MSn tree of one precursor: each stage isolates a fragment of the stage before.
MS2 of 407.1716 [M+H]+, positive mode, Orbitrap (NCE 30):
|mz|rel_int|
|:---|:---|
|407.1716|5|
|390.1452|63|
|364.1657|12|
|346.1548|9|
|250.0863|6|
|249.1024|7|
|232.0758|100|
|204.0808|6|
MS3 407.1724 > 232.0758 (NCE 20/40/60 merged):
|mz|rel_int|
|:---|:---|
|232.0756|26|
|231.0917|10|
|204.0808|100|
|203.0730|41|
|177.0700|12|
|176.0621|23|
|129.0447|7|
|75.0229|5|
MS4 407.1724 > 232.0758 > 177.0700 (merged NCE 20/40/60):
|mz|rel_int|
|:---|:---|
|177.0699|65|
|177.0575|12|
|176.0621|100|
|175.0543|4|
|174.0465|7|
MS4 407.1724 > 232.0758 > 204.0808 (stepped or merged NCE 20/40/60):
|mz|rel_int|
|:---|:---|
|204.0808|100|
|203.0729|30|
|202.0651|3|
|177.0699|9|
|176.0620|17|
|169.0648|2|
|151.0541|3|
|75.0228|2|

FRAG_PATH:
C22H23N4O4+ -(C6H13N3O3)-> C16H10NO+ -(C2HNO)-> C14H9+
C22H23N4O4+ -(C6H13N3O3)-> C16H10NO+ -(CO)-> C15H10N+
FORMULA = C22H22N4O4
SMILES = NC(=O)NCCCC(NC(=O)c1cc(-c2ccccc2)nc2ccccc12)C(=O)O
NAME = EiM08-12208
